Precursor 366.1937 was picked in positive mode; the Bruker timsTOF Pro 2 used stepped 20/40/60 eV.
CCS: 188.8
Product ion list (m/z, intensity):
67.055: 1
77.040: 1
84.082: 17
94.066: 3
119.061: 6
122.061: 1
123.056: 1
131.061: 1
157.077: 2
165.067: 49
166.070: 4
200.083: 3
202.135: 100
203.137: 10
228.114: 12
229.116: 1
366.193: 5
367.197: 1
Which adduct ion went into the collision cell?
[M+H]+
Candidate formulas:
C9H26ClF2N9O2 (-0.5 ppm), C20H23N5O2 (+3.4 ppm), C12H24F5N5O2 (+3.9 ppm), C25H23N3 (-7.6 ppm), C13H28FN7S2 (+8.9 ppm); 39 CHNOPSFCl formulas within 10 ppm
Which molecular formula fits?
C20H23N5O2
Assigned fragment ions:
202.135 C12H16N3+; 165.067 C8H9N2O2+; 84.082 C5H10N+
Proposed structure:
O=C(Nc1noc2c1CCCC2)N1CCC(n2ncc3ccccc32)CC1
